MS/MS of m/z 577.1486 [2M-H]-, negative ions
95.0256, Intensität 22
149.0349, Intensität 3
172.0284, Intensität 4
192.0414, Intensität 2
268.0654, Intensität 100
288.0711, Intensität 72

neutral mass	289.0787
formula	C10H10F3N5O2
fragments	288.0711 C10H9F3N5O2-; 268.0654 C10H8F2N5O2-; 95.0256 C4H3N2O-
rdbe	7
name	N-[(2-oxo-2,3-dihydro-1H-imidazol-4-yl)methyl]-1-(2,2,2-trifluoroethyl)-1H-pyrazole-3-carboxamide
smiles	c1[nH]c(=O)[nH]c1CNC(=O)c1ccn(CC(F)(F)F)n1
instrument	Bruker timsTOF Pro 2
collision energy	20/40/60 eV combined
ccs	259.8
